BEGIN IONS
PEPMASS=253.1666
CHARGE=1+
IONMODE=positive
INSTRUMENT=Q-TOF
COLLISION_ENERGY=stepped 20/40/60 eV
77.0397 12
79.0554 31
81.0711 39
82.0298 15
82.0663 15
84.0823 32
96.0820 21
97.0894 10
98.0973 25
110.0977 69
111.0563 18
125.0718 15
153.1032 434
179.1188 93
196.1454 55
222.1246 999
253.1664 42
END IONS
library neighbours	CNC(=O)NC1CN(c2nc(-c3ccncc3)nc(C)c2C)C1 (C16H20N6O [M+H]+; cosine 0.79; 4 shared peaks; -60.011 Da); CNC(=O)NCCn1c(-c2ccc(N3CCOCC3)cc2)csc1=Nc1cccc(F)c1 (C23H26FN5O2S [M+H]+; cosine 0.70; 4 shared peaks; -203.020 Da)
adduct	[M+H]+
neutral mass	252.1586
formula	C12H20N4O2
fragments	222.1246 C11H16N3O2+, 196.1454 C10H18N3O+, 179.1188 C10H15N2O+, 153.1032 C8H13N2O+, 110.0977 C7H12N+, 84.0823 C5H10N+, 81.0711 C6H9+, 79.0554 C6H7+
diagnostic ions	84.0823 = tetrahydropyridinium (piperidine type)
smiles	CNC(=O)NCC1CCCCN1Cc1ccon1
